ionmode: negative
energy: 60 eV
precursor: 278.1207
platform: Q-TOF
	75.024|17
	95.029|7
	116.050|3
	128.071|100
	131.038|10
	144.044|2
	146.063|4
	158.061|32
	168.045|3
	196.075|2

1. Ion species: [M-H]-
2. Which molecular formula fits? C15H18FNO3
3. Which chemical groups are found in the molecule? carboxylic acid, amide, benzene ring, piperidine, aryl fluoride
4. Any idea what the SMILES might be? CC(C(=O)N1CCCCC1C(=O)O)c1ccccc1F
